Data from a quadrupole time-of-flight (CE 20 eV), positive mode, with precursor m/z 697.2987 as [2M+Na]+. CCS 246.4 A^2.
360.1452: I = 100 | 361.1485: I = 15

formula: C15H20FN5O3
